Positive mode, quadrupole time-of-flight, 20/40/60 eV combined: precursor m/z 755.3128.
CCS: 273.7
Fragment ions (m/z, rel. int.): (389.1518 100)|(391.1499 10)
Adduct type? [2M+Na]+
State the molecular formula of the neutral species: C18H26N2O4S
